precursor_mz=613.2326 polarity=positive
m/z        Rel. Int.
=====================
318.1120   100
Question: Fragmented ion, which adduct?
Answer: [2M+Na]+
Question: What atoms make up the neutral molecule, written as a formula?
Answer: C15H18FNO4
Question: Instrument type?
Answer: Bruker timsTOF Pro 2
Question: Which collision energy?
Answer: 40 eV
Question: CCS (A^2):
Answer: 237.4
